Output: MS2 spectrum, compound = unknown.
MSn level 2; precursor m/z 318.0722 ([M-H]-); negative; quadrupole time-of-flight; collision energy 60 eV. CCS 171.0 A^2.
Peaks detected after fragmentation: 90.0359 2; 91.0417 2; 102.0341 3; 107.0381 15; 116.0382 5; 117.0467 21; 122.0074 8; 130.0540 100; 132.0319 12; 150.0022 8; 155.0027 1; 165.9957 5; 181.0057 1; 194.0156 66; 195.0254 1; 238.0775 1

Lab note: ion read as [M-H]-, so M = 318.0722 + 1.0073 = 319.0795 Da.
Accurate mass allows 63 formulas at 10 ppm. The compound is C15H14FN3O2S (+1.3 ppm, 10 rings plus double bonds).
Working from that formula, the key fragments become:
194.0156 C8H6N2O2S-, loss of C7H7FN
165.9957 C7H4NO2S-, loss of C8H9FN2
150.0022 C7H4NOS-, loss of C8H9FN2O
130.0540 C8H6N2-, loss of C7H7FNO2S
122.0074 C6H4NS-, loss of C9H9FN2O2
116.0382 C7H4N2-, loss of C8H9FNO2S
Conclusion: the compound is CN(CC1=Nc2ccccc2S(=O)(=O)N1)c1ccc(F)cc1, formula C15H14FN3O2S.
